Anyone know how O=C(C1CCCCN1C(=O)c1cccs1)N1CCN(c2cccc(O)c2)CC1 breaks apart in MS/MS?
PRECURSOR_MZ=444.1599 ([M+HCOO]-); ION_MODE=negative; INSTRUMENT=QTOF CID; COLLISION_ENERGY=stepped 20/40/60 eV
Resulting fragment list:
BEGIN PEAKS
82.9953|3 = C4H3S-
120.0453|8 = C7H6NO-
153.0671|2 = C7H9N2O2-
177.1029|18 = C10H13N2O-
179.0833|3 = C9H11N2O2-
192.0493|2 = C10H10NOS-
220.0432|22 = C11H10NO2S-
314.1503|2 = C17H20N3O3-
398.1543|100 = C21H24N3O3S-
END PEAKS
